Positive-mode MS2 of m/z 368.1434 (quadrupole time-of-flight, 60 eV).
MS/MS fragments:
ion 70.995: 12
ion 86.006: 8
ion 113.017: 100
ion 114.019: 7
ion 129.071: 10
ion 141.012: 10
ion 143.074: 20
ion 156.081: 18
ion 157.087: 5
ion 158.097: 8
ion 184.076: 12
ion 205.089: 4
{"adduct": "[M+H]+", "neutral_mass": "367.1354", "precursor_ion": "C20H22N3O2S+", "fragments": "156.081 C11H10N+; 143.074 C10H9N+; 113.017 C4H5N2S+", "formula": "C20H21N3O2S", "rdbe": "12", "groups": "amide, benzene ring, thiazole", "smiles": "Cc1ccc2ccccc2c1NC(=O)Cc1csc(NC(=O)C(C)C)n1"}
